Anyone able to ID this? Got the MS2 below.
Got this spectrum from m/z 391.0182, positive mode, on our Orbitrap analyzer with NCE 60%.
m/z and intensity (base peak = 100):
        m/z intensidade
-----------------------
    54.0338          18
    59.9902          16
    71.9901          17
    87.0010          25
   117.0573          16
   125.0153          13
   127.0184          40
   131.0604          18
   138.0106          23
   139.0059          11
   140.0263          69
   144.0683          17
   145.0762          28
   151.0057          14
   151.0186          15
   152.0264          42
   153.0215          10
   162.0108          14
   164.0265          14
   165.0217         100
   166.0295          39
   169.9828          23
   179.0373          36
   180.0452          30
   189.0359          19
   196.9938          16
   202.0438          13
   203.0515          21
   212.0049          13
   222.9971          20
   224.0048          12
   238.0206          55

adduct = [M+H]+
formula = C17H12Cl2N4OS
smiles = O=C1CN2NC(=S)N(c3ccc(Cl)cc3)C2=CN1c1ccc(Cl)cc1
name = 1,7-bis(4-chlorophenyl)-2-thioxo-1,2,3,7-tetrahydro[1,2,4]triazolo[1,5-a]pyrazin-6(5H)-one
